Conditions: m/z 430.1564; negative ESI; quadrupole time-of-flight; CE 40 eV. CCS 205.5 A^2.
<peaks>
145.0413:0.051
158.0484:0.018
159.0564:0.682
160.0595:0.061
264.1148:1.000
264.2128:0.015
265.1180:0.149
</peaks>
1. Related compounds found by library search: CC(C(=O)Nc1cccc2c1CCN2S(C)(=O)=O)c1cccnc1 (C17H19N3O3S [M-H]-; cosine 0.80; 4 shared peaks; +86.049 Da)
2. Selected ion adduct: [M-H]-
3. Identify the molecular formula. C25H22FN3O3
4. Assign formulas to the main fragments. 159.0564 C9H7N2O-; 145.0413 C8H5N2O-
5. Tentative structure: COc1ccc(CC(=O)N(Cc2ccccc2)Cc2nc3ccccc3c(=O)[nH]2)cc1F
